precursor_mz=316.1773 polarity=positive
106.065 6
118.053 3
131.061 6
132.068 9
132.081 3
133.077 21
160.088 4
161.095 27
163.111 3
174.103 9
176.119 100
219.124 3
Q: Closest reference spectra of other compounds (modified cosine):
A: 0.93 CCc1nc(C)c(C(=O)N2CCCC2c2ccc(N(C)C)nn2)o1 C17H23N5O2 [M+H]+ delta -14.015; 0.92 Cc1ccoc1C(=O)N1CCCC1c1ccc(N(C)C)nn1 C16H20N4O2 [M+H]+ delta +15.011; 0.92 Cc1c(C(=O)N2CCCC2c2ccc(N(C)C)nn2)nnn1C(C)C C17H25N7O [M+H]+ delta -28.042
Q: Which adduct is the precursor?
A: [M+H]+
Q: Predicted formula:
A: C16H21N5O2
Q: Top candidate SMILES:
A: c1(C)nc(C)oc1C(=O)N1CCCC1c1ccc(N(C)C)nn1
Q: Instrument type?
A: Bruker timsTOF Pro 2
Q: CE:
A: 40 eV
Q: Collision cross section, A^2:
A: 177.5
